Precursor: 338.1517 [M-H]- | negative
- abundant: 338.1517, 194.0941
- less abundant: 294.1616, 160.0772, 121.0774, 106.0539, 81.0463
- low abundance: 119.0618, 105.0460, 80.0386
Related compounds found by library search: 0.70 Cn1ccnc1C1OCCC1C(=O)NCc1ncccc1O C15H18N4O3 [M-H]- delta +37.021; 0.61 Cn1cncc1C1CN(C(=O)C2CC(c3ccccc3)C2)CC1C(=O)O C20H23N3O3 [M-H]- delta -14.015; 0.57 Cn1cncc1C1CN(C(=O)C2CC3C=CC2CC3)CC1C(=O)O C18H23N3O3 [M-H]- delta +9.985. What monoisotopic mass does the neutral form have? 339.1583. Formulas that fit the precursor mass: C19H21N3O3 (+2.0 ppm), C15H25F3NO2P (+4.4 ppm), C11H26ClN7OS (-5.4 ppm), C12H18FN9O2 (+6.6 ppm), C9H25N9OS2 (-9.9 ppm); 45 CHNOPSFCl formulas within 10 ppm. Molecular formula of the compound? C19H21N3O3. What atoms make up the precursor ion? C19H20N3O3-. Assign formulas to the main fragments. 294.1616 C18H20N3O-; 194.0941 C9H12N3O2-; 121.0774 C7H9N2-. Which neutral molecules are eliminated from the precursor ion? CO2 (carbon dioxide) to 294.1616. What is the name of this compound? (3RS,4RS)-1-[(1R)-2,3-dihydro-1H-indene-1-carbonyl]-4-(1-methyl-1H-imidazol-5-yl)pyrrolidine-3-carboxylic acid. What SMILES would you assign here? Cn1cncc1C1CN(C(=O)C2CCc3ccccc32)CC1C(=O)O. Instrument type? Bruker timsTOF Pro 2. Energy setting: 20/40/60 eV combined. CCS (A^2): 187.0.
